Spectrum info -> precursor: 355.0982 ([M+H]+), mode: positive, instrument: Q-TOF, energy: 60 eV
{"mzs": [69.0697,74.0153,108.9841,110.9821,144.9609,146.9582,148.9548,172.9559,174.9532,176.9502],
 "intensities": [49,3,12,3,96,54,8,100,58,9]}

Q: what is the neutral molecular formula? C17H20Cl2N2O2
Propose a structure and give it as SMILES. C1CN(C(=O)c2cc(Cl)cc(Cl)c2)CCN1C(=O)C1CCCC1
